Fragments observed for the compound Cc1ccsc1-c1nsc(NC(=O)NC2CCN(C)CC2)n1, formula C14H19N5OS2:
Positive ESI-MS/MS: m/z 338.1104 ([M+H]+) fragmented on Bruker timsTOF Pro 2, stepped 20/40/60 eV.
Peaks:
70.0657 6 C4H8N+
98.0971 32 C6H12N+
115.1237 6 C6H15N2+
124.0222 8
141.1031 100 C7H13N2O+
198.0158 20 C7H8N3S2+
223.9948 8 C8H6N3OS2+
338.1110 5 C14H20N5OS2+
CCS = 181.2
